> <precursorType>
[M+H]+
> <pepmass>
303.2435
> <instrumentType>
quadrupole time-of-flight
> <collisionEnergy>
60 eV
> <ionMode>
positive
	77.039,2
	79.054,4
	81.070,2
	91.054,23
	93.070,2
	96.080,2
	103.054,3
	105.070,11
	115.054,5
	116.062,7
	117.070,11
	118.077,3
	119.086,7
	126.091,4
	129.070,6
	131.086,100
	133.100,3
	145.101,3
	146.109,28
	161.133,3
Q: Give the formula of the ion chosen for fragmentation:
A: C19H31N2O+
Q: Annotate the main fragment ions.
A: 146.109 C11H14+, 131.086 C10H11+, 91.054 C7H7+
Q: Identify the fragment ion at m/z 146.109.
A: C11H14+
Q: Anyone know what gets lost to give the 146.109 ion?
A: C8H17N2O
Q: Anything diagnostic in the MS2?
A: 91.054 = benzyl/tropylium
Q: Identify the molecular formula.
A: C19H30N2O
Q: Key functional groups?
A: amide, tertiary amine, benzene ring, piperidine
Q: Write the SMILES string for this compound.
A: CC(C)(C)c1ccc(CCN2CCCC(CC(N)=O)C2)cc1
